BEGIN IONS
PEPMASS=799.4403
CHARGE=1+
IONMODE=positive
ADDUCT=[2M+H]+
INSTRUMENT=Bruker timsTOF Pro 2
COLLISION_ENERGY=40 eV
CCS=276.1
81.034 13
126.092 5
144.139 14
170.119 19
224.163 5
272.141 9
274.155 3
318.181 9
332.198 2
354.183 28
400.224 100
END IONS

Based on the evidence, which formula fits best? C22H29N3O4. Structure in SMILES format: CCOCC1CCCN(C(=O)NCc2cccc(C(=O)NCc3ccco3)c2)C1. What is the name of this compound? 3-(ethoxymethyl)-N-[(3-{[(furan-2-yl)methyl]carbamoyl}phenyl)methyl]piperidine-1-carboxamide.
